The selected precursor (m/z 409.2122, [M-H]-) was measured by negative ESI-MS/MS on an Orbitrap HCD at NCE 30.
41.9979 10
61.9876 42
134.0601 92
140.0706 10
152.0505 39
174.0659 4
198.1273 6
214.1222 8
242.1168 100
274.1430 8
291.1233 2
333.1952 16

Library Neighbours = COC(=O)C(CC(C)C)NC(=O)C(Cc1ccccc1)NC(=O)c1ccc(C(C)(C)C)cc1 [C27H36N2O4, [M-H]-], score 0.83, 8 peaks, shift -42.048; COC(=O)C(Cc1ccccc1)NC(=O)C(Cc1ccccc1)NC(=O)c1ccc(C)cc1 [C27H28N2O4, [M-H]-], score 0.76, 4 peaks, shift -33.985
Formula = C24H30N2O4
Fragments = 333.1952 C22H25N2O-, 274.1430 C16H20NO3-, 242.1168 C15H16NO2-, 214.1222 C14H16NO-, 198.1273 C14H16N-, 140.0706 C7H10NO2-, 134.0601 C8H8NO-, 41.9979 CNO-
Rdbe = 11
Smiles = COC(=O)C(CC(C)C)NC(=O)C(Cc1ccccc1)NC(=O)c1ccc(C)cc1
